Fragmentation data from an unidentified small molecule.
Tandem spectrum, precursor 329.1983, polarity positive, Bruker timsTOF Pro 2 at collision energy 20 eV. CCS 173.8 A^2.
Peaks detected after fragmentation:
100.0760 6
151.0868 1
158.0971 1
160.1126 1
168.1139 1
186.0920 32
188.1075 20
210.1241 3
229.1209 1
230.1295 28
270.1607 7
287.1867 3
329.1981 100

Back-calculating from [M+H]+, 329.1983 - 1.0073 yields a neutral mass of 328.1910 Da.
Searched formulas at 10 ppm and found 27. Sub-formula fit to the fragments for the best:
C11H24N10S +1.3 ppm, 99%
C18H24N4O2 +3.3 ppm, 100%
C13H25ClN8 +6.0 ppm, 97%
C11H21FN10O +8.0 ppm, 100%
Explained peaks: C18H24N4O2 ties C11H21FN10O. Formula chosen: C18H24N4O2 (+3.3 ppm, RDBE 9).
Given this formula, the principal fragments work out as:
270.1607 C16H20N3O+, loss of C2H5NO
230.1295 C13H16N3O+, loss of C5H9NO
210.1241 C10H16N3O2+, loss of C8H9N
100.0760 C5H10NO+, loss of C13H15N3O
Here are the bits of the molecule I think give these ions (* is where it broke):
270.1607 *C(C)(C)c1noc(C2CCN(c3ccccc3)C2C)n1
230.1295 *c1noc(C2CCN(c3ccccc3)C2C)n1
100.0760 *C(C)(C)NC(C)=O
All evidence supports C18H24N4O2 with the connectivity c1ccccc1N1CCC(c2nc(C(C)(C)NC(C)=O)no2)C1C.
